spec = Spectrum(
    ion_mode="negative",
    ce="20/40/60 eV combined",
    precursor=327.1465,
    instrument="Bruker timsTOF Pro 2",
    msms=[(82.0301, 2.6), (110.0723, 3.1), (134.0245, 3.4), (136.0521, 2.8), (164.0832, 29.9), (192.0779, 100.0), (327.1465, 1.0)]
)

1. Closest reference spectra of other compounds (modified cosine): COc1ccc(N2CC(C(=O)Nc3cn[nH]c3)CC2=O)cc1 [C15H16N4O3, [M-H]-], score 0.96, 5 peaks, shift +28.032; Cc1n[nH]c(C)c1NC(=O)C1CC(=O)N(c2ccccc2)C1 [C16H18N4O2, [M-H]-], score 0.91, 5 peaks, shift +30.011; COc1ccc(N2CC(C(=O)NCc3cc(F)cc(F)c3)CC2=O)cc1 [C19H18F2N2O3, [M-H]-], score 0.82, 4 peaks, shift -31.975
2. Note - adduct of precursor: [M-H]-
3. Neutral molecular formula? C17H20N4O3
4. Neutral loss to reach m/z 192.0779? C8H9NO
5. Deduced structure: COc1ccc(N2CC(C(=O)Nc3c(C)n[nH]c3C)CC2=O)cc1
